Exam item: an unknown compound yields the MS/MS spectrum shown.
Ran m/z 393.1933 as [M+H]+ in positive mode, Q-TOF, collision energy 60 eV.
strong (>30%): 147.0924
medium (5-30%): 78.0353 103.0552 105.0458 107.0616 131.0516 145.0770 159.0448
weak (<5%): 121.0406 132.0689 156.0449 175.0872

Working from [M+H]+: M = 393.1933 - 1.0073 = 392.1860 Da.
Q: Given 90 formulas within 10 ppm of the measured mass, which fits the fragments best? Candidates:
C19H25FN4O4 +0.1 ppm, 100%
C20H29N2O4P -1.2 ppm, 100%
C15H24N10OS +1.3 ppm, 100%
C21H29ClN2O3 -1.6 ppm, 100%
C22H24N4O3 +3.0 ppm, 100%
Tied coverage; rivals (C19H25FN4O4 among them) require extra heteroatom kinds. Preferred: C22H24N4O3, +3.0 ppm, RDBE 13.
Peak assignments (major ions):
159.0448 C10H7O2+, loss of C12H18N4O
147.0924 C9H11N2+, loss of C13H14N2O3
131.0516 C9H7O+, loss of C13H18N4O2
107.0616 C6H7N2+, loss of C16H18N2O3
105.0458 C6H5N2+, loss of C16H20N2O3
Substructure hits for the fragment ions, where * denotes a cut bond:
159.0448 *Cc1c(C(*)=O)oc2ccccc12
131.0516 *Cc1c(*)oc2ccccc12
107.0616 *CN(*)c1cccnc1
105.0458 *CN(*)c1cccnc1
Conclusion: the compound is CN(C)Cc1c(C(=O)NC2CCCN(c3cccnc3)C2=O)oc2ccccc12, formula C22H24N4O3.
